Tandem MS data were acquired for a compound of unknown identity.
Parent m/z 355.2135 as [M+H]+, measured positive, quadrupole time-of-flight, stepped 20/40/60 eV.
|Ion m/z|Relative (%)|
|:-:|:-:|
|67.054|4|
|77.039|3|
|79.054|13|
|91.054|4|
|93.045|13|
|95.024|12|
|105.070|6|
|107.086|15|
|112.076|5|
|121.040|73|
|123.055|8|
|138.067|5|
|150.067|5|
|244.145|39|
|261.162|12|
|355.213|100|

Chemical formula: C20H26N4O2. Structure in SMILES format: C=Cn1nccc1C(=O)N1CCC2CCC(NC(=O)C34CC(C3)C4)C1C2.
